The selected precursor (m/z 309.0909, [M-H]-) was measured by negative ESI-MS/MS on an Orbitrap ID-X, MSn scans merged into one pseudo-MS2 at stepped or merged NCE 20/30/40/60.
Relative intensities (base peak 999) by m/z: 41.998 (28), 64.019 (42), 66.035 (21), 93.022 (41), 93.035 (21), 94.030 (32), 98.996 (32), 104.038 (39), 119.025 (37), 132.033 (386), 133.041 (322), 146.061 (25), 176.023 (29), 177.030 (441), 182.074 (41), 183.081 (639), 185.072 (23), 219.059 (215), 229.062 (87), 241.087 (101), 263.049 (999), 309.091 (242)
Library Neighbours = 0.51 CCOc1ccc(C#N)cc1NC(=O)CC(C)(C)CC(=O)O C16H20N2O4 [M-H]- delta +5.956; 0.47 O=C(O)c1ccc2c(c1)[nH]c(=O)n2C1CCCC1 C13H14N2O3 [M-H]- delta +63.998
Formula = C14H18N2O4S
Groups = ester, amide, thioether, pyridine
Smiles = CCOC(=O)CNC(=O)c1ccnc(OC2CCSC2)c1
